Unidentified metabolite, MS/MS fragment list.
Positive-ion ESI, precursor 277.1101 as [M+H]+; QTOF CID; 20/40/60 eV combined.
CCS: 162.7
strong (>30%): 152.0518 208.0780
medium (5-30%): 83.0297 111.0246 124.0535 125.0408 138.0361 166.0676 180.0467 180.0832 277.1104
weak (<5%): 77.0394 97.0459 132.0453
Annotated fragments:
208.0780 C11H11FNO2+, 180.0832 C10H11FNO+, 180.0467 C9H7FNO2+, 166.0676 C9H9FNO+, 152.0518 C8H7FNO+, 138.0361 C7H5FNO+, 111.0246 C6H4FO+, 83.0297 C5H4F+
Elemental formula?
C13H13FN4O2
rdbe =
9
Structural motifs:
amide, benzene ring, aryl fluoride
Any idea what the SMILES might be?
O=C(CCn1ccnn1)N1CCOc2cccc(F)c21
